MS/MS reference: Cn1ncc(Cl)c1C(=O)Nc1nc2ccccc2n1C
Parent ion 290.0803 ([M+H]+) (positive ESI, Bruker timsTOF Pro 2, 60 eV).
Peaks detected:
Low (≤ 5 %): 77.039,79.030,115.006,119.061,131.048,131.061,132.068,146.072
Mid (5–30 %): 73.980,80.038,87.996,159.044,174.067
High (> 30 %): 143.001
Ion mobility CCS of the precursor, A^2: 161.5
